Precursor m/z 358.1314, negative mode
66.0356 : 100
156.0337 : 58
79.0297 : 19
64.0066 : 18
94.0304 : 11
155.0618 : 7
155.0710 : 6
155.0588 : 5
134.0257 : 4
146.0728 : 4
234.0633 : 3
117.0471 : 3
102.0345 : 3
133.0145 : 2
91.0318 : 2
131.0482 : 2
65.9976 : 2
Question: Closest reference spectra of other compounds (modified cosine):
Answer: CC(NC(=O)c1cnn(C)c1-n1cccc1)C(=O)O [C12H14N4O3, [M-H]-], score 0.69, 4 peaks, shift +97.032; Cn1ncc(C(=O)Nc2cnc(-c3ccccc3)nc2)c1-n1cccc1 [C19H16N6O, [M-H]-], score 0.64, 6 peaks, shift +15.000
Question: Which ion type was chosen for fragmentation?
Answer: [M-H]-
Question: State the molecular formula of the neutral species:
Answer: C20H17N5O2
Question: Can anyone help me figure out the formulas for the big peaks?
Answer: 155.0618 C10H7N2-, 146.0728 C8H8N3-, 134.0257 C7H4NO2-, 94.0304 C5H4NO-, 79.0297 C4H3N2-, 66.0356 C4H4N-
Question: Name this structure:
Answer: 1-methyl-N-[4-(pyridin-4-yloxy)phenyl]-5-(1H-pyrrol-1-yl)-1H-pyrazole-4-carboxamide
Question: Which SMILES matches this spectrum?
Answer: Cn1ncc(C(=O)Nc2ccc(Oc3ccncc3)cc2)c1-n1cccc1
Question: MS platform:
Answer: Bruker timsTOF Pro 2
Question: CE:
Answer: 60 eV
Question: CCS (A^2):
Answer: 194.6
